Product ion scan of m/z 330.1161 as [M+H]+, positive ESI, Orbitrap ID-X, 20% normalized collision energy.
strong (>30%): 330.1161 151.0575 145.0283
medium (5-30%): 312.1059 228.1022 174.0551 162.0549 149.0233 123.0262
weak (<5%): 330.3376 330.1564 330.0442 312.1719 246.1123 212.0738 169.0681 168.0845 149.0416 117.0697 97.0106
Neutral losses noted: H2O (water) to 312.1059. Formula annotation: C18H19NO3S. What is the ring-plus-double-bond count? 10. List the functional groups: amide, alcohol, benzene ring, furan, thiophene. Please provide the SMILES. O=C(NCCC(CCO)c1cccs1)c1cc2ccccc2o1.
